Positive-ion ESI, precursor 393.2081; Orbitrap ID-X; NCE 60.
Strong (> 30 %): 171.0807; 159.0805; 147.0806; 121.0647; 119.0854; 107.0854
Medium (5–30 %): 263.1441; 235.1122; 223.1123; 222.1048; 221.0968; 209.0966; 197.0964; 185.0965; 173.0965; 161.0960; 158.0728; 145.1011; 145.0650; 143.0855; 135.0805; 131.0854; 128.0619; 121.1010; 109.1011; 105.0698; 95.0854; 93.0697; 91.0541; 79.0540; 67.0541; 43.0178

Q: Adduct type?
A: [M+H]+
Q: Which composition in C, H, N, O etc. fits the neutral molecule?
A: C22H29FO5
Q: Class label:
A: Steroids and steroid derivatives / Hydroxysteroids
Q: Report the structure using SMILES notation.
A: CC1CC2C3CCC4=CC(=O)C=CC4(C)C3(F)C(O)CC2(C)C1(O)C(=O)CO
